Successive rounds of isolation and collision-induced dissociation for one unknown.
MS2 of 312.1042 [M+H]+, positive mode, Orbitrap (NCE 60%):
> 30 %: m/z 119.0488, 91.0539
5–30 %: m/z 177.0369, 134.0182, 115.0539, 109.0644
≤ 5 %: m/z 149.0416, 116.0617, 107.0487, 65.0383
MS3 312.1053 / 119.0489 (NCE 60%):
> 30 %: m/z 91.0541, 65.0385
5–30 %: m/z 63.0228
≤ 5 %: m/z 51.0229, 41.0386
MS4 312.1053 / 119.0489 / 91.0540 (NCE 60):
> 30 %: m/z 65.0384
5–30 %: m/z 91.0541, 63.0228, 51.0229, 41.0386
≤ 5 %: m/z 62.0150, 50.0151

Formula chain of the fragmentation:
C18H18NO2S+, minus C10H11NOS gives C8H7O+, minus CO gives C7H7+
- Candidate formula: C18H17NO2S
- SMILES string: Cc1ccccc1C(=O)NCCc1ccc(-c2ccoc2)s1
